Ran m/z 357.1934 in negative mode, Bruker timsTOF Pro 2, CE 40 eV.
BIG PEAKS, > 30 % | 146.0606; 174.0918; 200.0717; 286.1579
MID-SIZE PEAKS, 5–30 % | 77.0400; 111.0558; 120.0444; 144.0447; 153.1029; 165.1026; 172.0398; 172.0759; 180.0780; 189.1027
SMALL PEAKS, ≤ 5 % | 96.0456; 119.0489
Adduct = [M-H]-
Neutral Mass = 358.2005
Precursor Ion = C19H25N4O3-
Fragments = 286.1579 C16H20N3O2-; 174.0918 C11H12NO-; 146.0606 C9H8NO-
Formula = C19H26N4O3
Rdbe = 9
Groups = amide, urea, benzene ring, pyrrolidine
Smiles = CCNC(=O)N1CCC(NC(=O)C2CCCN2C(=O)c2ccccc2)C1
